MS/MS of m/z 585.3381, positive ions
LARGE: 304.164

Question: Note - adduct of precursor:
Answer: [2M+Na]+
Question: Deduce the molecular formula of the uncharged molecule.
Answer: C14H23N3O3
Question: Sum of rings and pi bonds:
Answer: 5
Question: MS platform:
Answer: Bruker timsTOF Pro 2
Question: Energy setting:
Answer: stepped 20/40/60 eV
Question: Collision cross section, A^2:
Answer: 230.1
